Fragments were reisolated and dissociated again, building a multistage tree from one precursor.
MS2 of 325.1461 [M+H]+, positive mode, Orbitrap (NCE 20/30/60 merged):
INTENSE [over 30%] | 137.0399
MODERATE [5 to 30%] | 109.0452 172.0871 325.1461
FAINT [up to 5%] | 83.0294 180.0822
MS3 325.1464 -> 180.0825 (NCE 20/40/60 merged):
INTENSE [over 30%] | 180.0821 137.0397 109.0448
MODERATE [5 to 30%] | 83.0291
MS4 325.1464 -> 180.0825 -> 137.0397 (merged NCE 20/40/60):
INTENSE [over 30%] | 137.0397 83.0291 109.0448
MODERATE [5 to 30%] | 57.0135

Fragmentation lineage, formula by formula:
C18H18FN4O+ -(C8H7N3)-> C10H11FNO+ -(C2H5N)-> C8H6FO+
Formula:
C18H17FN4O
Structure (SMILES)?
Cc1cccc(C(=O)NCCc2cnn(-c3ccccc3)n2)c1F
